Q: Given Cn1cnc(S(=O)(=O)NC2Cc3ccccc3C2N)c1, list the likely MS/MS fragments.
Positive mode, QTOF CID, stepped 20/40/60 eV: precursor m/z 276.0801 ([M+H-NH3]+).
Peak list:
77.0388 | 7; 81.0449 | 32; 82.0524 | 36; 83.0601 | 39; 103.0545 | 32; 115.0543 | 3; 127.0534 | 2; 130.0653 | 99; 131.0724 | 54; 143.0745 | 4; 144.0832 | 3; 145.0069 | 7; 147.0229 | 22; 212.1175 | 9; 276.0800 | 100
Collision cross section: 167.0
